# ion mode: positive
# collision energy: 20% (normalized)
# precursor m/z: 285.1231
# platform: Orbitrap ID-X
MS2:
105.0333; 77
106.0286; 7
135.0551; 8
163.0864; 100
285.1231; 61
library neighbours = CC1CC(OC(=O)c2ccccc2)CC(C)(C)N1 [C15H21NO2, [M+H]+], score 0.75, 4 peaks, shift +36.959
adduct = [M+H]+
neutral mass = 284.1161
formula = C16H16N2O3
groups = ester; amide; benzene ring; pyridine
smiles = c1cc(C(=O)NCCCOC(=O)c2ccccc2)ccn1
